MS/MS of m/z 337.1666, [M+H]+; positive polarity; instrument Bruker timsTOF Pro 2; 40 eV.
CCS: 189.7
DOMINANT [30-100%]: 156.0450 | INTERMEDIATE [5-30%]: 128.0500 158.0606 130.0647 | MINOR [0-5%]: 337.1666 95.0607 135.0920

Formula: C19H20N4O2
Groups: amide; alcohol; benzene ring; pyridine; pyrrolidine; pyrazole
Smiles: Cn1cc(C2CN(C(=O)c3ccc4ncccc4c3)CC2CO)cn1
Name: [(3S,4R)-4-(1-methyl-1H-pyrazol-4-yl)-1-(quinoline-6-carbonyl)pyrrolidin-3-yl]methanol
